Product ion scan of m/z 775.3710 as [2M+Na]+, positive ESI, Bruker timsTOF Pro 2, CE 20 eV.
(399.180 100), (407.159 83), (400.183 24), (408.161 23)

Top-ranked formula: C22H24N4O2
Top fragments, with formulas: 399.180 C22H24N4NaO2+
